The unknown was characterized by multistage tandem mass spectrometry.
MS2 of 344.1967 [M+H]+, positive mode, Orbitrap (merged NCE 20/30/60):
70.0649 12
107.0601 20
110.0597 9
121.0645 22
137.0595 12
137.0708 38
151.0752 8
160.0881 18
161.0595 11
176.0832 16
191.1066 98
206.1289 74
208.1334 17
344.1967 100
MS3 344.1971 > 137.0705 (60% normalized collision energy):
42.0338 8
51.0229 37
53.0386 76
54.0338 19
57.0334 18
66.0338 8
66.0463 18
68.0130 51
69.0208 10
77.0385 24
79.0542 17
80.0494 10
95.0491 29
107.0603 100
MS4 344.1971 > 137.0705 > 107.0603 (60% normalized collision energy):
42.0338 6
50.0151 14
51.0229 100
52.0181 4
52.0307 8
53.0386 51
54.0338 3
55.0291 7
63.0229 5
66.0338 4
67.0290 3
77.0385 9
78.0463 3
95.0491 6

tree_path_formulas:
C19H26N3O3+ -(C12H17NO2)-> C7H9N2O+ -(CH2O)-> C6H7N2+
From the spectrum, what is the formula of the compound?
C19H25N3O3
Structure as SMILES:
C1CCC(c2ccc(OC)cc2OC)N1Cc1n[nH]c2c1COCC2
